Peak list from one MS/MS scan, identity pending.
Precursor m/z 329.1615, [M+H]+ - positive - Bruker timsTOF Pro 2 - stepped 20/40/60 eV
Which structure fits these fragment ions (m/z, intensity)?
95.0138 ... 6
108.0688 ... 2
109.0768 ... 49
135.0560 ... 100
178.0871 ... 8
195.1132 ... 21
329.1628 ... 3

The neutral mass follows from [M+H]+ as 329.1615 - 1.0073 = 328.1542 Da.
43 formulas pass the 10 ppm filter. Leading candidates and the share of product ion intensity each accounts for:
C14H21FN4O4 -1.4 ppm, 100%
C17H20N4O3 +2.1 ppm, 100%
C15H25N2O4P -3.0 ppm, 100%
C16H25ClN2O3 -3.5 ppm, 100%
C12H21ClN8O +4.7 ppm, 100%
Rather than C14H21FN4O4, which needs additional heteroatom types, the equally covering C17H20N4O3 is selected (+2.1 ppm, RDBE 10).
Main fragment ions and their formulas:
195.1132 C10H15N2O2+, loss of C7H6N2O
178.0871 C10H12NO2+, loss of C7H9N3O
135.0560 C7H7N2O+, loss of C10H14N2O2
109.0768 C6H9N2+, loss of C11H12N2O3
95.0138 C5H3O2+, loss of C12H18N4O
All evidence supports C17H20N4O3 with the connectivity Cc1cnccc1NC(=O)NC1CCN(C(=O)c2ccco2)CC1.
